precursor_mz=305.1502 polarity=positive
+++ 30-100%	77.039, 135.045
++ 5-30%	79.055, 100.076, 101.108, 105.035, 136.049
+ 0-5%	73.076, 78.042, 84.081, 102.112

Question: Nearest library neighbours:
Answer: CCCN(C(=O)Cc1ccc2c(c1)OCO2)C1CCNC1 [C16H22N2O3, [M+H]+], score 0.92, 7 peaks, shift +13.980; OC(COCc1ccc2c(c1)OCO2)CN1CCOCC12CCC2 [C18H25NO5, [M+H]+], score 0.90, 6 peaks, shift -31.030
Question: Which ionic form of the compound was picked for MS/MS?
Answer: [M+H]+
Question: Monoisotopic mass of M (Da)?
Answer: 304.1423
Question: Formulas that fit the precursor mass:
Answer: C11H23F3N2O2S (-1.0 ppm), C8H22ClFN6O3 (+1.1 ppm), C16H20N2O4 (+2.0 ppm); 29 CHNOPSFCl formulas within 10 ppm
Question: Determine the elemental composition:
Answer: C16H20N2O4
Question: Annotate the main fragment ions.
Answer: 135.045 C8H7O2+; 101.108 C5H13N2+; 77.039 C6H5+
Question: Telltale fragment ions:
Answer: 135.045 = methylenedioxybenzyl or methoxybenzoyl, 77.039 = phenyl
Question: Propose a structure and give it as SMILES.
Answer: CC(=O)N1CCCN(C(=O)Cc2ccc3c(c2)OCO3)CC1
Question: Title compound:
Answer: 1-(4-acetyl-1,4-diazepan-1-yl)-2-(1,3-dioxaindan-5-yl)ethan-1-one
Question: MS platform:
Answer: Bruker timsTOF Pro 2
Question: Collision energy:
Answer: 60 eV
Question: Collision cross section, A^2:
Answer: 166.9
